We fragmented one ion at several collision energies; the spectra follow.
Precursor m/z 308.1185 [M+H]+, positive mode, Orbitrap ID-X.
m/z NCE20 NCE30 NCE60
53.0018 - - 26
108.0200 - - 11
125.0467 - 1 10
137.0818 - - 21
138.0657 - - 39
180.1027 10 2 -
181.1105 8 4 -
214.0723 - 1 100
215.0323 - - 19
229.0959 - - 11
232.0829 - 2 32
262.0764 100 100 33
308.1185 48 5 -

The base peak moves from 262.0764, C11H12N5OS+, at the lowest energy to 214.0723, C10H8N5O+, at the highest.
Q: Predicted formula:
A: C13H17N5O2S
Q: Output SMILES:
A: CSc1ncc(C(=O)OCC)c(Nc2cc(C)nn2C)n1
